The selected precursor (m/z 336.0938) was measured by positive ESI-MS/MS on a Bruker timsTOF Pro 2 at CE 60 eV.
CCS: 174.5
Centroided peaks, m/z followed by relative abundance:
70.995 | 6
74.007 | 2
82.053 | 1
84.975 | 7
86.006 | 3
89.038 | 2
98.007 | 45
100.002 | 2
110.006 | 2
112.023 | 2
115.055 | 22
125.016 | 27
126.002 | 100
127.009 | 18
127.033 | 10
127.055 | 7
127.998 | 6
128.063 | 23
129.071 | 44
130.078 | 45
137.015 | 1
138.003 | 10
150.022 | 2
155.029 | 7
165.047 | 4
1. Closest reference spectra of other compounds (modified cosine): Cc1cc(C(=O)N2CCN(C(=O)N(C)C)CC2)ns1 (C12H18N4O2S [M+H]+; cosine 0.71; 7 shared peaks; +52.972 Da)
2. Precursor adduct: [M+H]+
3. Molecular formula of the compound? C16H18ClN3OS
4. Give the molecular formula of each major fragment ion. 130.078 C10H10+; 129.071 C10H9+; 126.002 C5H4NOS+; 125.016 C5H5N2S+; 98.007 C4H4NS+
5. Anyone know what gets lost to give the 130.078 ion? C6H9ClN3OS
6. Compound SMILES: NCCc1nc(C(=O)N2CCCC2c2ccccc2Cl)cs1
